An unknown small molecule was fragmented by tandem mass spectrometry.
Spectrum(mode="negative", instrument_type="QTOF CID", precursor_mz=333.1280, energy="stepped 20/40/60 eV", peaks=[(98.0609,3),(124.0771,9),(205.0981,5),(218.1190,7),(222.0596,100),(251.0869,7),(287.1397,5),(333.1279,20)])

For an [M-H]- ion, the uncharged species has mass 333.1280 + 1.0073 = 334.1353 Da.
Mass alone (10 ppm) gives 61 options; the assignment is C17H22N2O3S, error +0.5 ppm, RDBE 8.
Assign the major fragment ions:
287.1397 C16H19N2O3-, loss of CH2S
251.0869 C12H15N2O2S-, loss of C5H6O
222.0596 C11H12NO2S-, loss of C6H9NO
218.1190 C13H16NO2-, loss of C4H5NOS
205.0981 C11H13N2O2-, loss of C6H8OS
124.0771 C7H10NO-, loss of C10H11NO2S
98.0609 C5H8NO-, loss of C12H13NO2S
So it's O=C(NC1CCCc2occc21)C1CSCN1C(=O)C1CCC1, which fits C17H22N2O3S.
